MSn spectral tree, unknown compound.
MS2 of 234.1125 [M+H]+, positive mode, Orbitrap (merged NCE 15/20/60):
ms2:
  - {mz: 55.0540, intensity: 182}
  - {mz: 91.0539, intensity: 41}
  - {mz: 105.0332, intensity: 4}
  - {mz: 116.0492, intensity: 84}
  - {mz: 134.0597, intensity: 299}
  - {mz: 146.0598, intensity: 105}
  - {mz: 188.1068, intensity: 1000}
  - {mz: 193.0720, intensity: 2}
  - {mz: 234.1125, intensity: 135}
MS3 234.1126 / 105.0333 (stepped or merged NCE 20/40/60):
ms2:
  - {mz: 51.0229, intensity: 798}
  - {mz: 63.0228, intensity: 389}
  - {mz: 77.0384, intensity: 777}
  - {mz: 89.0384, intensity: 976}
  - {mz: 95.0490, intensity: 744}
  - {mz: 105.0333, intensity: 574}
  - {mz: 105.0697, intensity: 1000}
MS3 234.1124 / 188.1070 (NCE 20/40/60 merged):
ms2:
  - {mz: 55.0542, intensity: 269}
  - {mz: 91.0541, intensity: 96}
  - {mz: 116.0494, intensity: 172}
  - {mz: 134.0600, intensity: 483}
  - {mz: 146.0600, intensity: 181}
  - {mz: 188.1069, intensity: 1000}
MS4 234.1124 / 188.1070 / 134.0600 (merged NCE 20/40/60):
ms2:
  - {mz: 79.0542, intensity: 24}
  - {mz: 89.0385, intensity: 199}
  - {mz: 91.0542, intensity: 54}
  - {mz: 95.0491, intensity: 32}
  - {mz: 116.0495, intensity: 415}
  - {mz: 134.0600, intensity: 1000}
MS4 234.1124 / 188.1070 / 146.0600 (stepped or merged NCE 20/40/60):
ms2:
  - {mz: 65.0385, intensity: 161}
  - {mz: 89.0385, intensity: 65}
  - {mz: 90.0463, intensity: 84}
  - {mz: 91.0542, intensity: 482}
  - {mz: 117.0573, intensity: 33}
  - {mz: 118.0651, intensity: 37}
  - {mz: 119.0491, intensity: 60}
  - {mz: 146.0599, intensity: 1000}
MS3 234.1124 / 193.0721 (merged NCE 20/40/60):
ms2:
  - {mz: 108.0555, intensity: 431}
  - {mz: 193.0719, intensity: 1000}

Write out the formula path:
C13H16NO3+, minus C6H11NO2 gives C7H5O+
C13H16NO3+, minus CH2O2 gives C12H14NO+, minus C4H6 gives C8H8NO+
C13H16NO3+, minus CH2O2 gives C12H14NO+, minus C3H6 gives C9H8NO+
C13H16NO3+, minus C3H5 gives C10H11NO3+
FORMULA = C13H15NO3
CLASS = Organic acids and derivatives > Carboxylic acids and derivatives
SMILES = CC(C)C(C(=O)O)N1Cc2ccccc2C1=O
NAME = (2R)-3-methyl-2-(1-oxo-2,3-dihydro-1H-isoindol-2-yl)butanoic acid
REPORTED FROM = Hericium erinaceus
